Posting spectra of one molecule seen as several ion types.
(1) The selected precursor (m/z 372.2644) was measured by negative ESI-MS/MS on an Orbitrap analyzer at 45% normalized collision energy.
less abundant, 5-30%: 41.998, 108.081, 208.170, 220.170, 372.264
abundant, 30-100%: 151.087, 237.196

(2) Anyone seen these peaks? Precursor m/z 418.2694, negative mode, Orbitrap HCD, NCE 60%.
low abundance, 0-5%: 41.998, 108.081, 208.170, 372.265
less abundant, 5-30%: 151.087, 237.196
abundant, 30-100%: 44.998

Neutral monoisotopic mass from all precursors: 373.2717 from 372.2644 as [M-H]-; 373.2712 from 418.2694 as [M+HCOO]-.
Write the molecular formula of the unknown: C22H35N3O2
Which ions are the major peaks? from the [M-H]- precursor, 237.196 C14H25N2O-, 208.170 C13H22NO-, 151.087 C8H11N2O-, 108.081 C7H10N-, 41.998 CNO-
2D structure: Cc1[nH]c(C(=O)N2CCC(CC(=O)NC3CCCCCC3)CC2)c(C)c1C
